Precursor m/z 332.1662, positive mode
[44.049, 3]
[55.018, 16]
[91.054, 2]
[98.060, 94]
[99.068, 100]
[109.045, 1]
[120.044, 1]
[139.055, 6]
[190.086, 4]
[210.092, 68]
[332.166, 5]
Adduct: [M+H]+
Candidate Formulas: C12H22FN7OS (-0.4 ppm), C19H22FNO3 (+1.7 ppm), C14H26ClN5S (-2.5 ppm); 19 CHNOPSFCl formulas within 5 ppm
Formula: C19H22FNO3
Fragments: 210.092 C11H13FNO2+; 99.068 C5H9NO+; 98.060 C5H8NO+
Smiles: c1cccc(F)c1OC(C)C(=O)NCCOc1cc(C)cc(C)c1
Instrument: Orbitrap ID-X, MSn scans merged into one pseudo-MS2
Collision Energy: stepped or merged NCE 15/20/40/60
